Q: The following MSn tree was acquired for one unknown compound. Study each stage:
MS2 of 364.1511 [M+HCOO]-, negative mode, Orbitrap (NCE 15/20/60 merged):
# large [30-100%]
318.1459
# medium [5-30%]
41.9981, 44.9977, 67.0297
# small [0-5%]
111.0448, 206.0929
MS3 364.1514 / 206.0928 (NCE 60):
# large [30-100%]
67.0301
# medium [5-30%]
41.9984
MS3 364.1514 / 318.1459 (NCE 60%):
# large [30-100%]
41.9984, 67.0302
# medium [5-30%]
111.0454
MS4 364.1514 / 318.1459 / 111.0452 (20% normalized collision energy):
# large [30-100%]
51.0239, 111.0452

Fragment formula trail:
C17H22N3O6-, minus C7H10O4 gives C10H12N3O2-
C17H22N3O6-, minus CH2O2 gives C16H20N3O4-, minus C10H13N3O2 gives C6H7O2-
Q: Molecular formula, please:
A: C16H21N3O4
Q: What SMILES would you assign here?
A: O(C)Cc1ccc(C(=O)NC2CC(Cn3ccnc3)CC2O)o1
